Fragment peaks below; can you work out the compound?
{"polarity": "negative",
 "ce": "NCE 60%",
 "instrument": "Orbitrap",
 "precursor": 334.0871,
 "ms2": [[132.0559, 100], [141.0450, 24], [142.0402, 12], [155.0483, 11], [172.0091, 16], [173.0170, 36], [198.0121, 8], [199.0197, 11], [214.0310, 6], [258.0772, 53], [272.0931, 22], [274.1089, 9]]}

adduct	[M-H]-
formula	C16H13N7S
smiles	Cc1cccnc1Nc1nc(-c2cccc(-n3cnnn3)c2)cs1
